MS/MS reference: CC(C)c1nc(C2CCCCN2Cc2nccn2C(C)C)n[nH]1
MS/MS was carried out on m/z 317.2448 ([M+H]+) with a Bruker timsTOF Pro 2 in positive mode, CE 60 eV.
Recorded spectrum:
81.0449 999 C4H5N2+
82.0653 132 C5H8N+
96.0807 108 C6H10N+
112.0871 118 C5H10N3+
122.0711 104 C6H8N3+
123.0921 93 C7H11N2+
124.0865 103 C6H10N3+
138.1034 83 C7H12N3+
148.0870 92 C8H10N3+
149.0942 83 C8H11N3+
150.1030 122 C8H12N3+
162.1025 189 C9H12N3+
163.1104 111 C9H13N3+
164.1186 503 C9H14N3+
176.1190 90 C10H14N3+
178.1343 500 C10H16N3+
Ion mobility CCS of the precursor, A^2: 177.8
